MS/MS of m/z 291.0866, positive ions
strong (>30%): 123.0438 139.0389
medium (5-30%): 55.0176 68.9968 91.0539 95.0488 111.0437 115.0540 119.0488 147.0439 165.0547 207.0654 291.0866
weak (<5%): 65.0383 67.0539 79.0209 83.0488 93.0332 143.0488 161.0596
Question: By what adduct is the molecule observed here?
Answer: [M+H]+
Question: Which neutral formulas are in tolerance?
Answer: C15H14O6 (+1.0 ppm), C8H20ClN2O5P (-1.8 ppm), C9H15F4N2O2P (-4.8 ppm); 26 CHNOPSFCl formulas within 5 ppm
Question: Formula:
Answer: C15H14O6
Question: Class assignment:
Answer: Flavonoids / Flavans
Question: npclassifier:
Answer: Shikimates and Phenylpropanoids > Flavonoids
Question: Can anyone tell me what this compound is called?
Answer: (+)-catechin
Question: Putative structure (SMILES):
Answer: Oc1cc(O)c2c(c1)OC(c1ccc(O)c(O)c1)C(O)C2
Question: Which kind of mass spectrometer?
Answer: Orbitrap ID-X
Question: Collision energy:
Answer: merged NCE 15/20/60
